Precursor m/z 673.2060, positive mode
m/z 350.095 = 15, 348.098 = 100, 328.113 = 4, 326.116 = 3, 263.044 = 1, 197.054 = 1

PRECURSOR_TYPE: [2M+Na]+
Composition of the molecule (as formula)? C16H20ClNO4
Which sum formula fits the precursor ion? C32H40Cl2N2NaO8+
Tentative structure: CCC(NC(=O)C1(c2ccccc2Cl)CCOCC1)C(=O)O
MS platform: Bruker timsTOF Pro 2
CE: 20/40/60 eV combined
Collision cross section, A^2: 242.2
